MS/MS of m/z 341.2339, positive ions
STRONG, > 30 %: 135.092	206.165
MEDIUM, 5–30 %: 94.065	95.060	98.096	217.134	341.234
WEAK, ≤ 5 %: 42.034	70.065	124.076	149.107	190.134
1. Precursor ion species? [M+H]+
2. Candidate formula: C20H28N4O
3. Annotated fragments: 206.165 C12H20N3+; 135.092 C8H11N2+; 95.060 C5H7N2+
4. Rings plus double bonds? 9
5. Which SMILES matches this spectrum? CCC(C(=O)Nc1ccc(C)cc1)N1CCC(c2ccn(C)n2)CC1
6. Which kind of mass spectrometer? Orbitrap ID-X, MSn scans merged into one pseudo-MS2
7. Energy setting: NCE 20/30/40/60 merged
